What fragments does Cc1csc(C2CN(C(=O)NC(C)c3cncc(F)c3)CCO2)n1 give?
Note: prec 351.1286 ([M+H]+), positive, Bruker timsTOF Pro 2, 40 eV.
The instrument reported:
**over 30%** 114.038 124.056 [C7H7FN+] 142.033 185.075 211.055
**5 to 30%** 72.045 [C3H6NO+] 140.041 167.063 [C8H11N2S+]
**up to 5%** 70.029 [C3H4NO+] 73.012 87.056 [C3H7N2O+] 100.022 112.022 [C5H6NS+] 113.030 126.039 127.045 140.017 141.048 [C6H9N2S+] 155.028 [C6H7N2OS+] 167.028
